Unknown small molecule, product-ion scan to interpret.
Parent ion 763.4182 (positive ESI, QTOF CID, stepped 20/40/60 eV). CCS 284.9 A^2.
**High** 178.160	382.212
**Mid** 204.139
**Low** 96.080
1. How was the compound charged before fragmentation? [2M+H]+
2. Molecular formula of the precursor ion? C44H55N6O6+
3. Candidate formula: C22H27N3O3
4. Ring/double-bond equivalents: 11
5. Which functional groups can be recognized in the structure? amide, lactam, benzene ring
6. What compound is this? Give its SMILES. Cc1cc(C(=O)Nc2ccc3c(c2)N(C)C(=O)CO3)c(C)n1C1CCCCC1
